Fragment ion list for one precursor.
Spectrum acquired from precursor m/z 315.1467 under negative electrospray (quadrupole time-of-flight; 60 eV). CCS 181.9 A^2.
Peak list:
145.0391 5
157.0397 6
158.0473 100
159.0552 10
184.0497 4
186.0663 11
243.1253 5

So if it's [M-H]-, the molecule itself is 315.1467 + 1.0073 = 316.1540 Da.
Mass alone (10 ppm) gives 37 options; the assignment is C16H20N4O3, error +1.4 ppm, RDBE 9.
My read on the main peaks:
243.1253 C13H15N4O-, loss of C3H4O2
186.0663 C10H8N3O-, loss of C6H11NO2
184.0497 C10H6N3O-, loss of C6H13NO2
159.0552 C9H7N2O-, loss of C7H12N2O2
158.0473 C9H6N2O-, loss of C7H13N2O2
157.0397 C9H5N2O-, loss of C7H14N2O2
145.0391 C8H5N2O-, loss of C8H14N2O2
So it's CCOC(=O)N1CCN(Cc2nc3ccccc3c(=O)[nH]2)CC1, which fits C16H20N4O3.
